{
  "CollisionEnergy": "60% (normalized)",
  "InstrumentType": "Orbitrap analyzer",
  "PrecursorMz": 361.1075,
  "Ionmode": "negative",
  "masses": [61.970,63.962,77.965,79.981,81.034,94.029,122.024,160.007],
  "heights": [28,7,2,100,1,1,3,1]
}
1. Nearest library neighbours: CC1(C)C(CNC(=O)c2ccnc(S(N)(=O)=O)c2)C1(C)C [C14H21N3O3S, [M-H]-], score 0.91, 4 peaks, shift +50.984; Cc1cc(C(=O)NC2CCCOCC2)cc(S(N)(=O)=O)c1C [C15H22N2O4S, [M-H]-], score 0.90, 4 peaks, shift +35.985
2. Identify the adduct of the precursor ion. [M+HCOO]-
3. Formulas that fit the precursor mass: C13H20N2O5S (0.0 ppm), C16H17ClN4O (+0.7 ppm), C11H14F2N6O3 (-0.8 ppm), C14H21FN2OS2 (+4.3 ppm), C11H17ClF4N4 (+4.8 ppm); 29 CHNOPSFCl formulas within 5 ppm
4. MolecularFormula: C13H20N2O5S
5. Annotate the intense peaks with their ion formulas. 122.024 C6H4NO2-, 79.981 H2NO2S-, 63.962 O2S-, 61.970 NOS-
6. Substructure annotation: amide; sulfonamide; furan
7. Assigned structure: C1COCCC1(CC)NC(=O)c1cc(S(N)(=O)=O)c(C)o1
